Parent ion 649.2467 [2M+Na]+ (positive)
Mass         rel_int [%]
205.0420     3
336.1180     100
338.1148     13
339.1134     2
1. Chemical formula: C14H23N3OS2
2. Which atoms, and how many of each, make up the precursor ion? C28H46N6NaO2S4+
3. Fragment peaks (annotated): 336.1180 C14H23N3NaOS2+, 205.0420 C10H9N2OS+
4. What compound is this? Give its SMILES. CC(NC(=O)N1CCSC(C)(C)C1)c1ncc(CC)s1
5. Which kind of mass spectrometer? Bruker timsTOF Pro 2
6. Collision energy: 40 eV
7. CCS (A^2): 255.6
